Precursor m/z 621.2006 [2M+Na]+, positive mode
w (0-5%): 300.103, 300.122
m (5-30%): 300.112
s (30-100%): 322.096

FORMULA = C19H13N3O
PRECURSOR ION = C38H26N6NaO2+
RDBE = 15
INSTRUMENT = Bruker timsTOF Pro 2
COLLISION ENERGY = 40 eV
CCS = 244.7
